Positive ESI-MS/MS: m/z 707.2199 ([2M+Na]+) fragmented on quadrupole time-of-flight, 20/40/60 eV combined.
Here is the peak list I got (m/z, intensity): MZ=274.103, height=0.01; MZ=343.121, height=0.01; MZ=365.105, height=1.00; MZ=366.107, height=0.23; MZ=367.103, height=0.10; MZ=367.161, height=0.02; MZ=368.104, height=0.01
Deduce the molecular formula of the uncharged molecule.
C17H18N4O2S
